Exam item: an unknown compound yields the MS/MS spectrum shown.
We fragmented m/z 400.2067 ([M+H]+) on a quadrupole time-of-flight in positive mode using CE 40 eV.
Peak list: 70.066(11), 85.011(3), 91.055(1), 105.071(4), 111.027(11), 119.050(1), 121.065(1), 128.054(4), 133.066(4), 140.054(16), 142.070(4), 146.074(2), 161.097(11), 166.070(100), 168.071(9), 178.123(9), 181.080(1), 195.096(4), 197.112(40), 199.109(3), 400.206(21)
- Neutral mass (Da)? 399.1980
- Which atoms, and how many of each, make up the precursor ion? C22H30N3O2S+
- For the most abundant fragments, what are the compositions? 197.112 C10H17N2S+; 166.070 C9H12NS+; 140.054 C7H10NS+
- Note: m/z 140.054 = C7H10NS+
- Mass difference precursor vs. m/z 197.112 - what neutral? C12H13NO2
- Which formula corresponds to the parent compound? C22H29N3O2S
- Anyone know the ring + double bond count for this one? 10
- Which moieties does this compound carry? methoxy; urea; benzene ring; thiazole
- Give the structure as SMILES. CCc1nc2c(s1)C(N(C)C(=O)NCC1(c3ccccc3OC)CC1)CCC2
- Substance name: 1-(2-ethyl-4,5,6,7-tetrahydro-1,3-benzothiazol-7-yl)-3-{[1-(2-methoxyphenyl)cyclopropyl]methyl}-1-methylurea
